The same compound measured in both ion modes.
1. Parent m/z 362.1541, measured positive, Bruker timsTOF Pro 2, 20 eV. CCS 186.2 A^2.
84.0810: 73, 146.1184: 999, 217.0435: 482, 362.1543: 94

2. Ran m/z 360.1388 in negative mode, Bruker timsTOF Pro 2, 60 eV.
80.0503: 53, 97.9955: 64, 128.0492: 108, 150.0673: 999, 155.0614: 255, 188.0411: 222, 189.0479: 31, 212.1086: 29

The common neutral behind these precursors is 361.1468 from 362.1541 as [M+H]+, 361.1461 from 360.1388 as [M-H]-.
{"formula": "C18H23N3O3S", "fragments": "from the [M+H]+ precursor, 217.0435 C11H9N2OS+; 146.1184 C7H16NO2+; 84.0810 C5H10N+", "smiles": "O=C(Nc1ncc(Cc2ccccc2)s1)N1CCCC(OCCO)C1"}
